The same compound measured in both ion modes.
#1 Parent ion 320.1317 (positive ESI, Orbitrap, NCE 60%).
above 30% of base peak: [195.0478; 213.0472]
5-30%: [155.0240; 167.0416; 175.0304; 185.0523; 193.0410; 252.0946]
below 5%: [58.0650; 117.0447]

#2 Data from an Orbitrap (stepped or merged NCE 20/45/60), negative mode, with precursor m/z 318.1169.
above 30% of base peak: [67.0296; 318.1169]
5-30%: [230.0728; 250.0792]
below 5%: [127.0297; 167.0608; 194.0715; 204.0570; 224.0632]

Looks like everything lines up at 319.1244 from 320.1317 as [M+H]+; 319.1242 from 318.1169 as [M-H]- neutral.
Chemical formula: C15H15F2N5O. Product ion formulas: from the [M+H]+ precursor, 252.0946 C12H12F2N3O+; 175.0304 C9H4FN2O+; 167.0416 C8H5F2N2+; 155.0240 C9H3N2O+; 58.0650 C3H8N+. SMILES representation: CN(CCn1cccn1)C(=O)c1cccc2[nH]c(C(F)F)nc12.
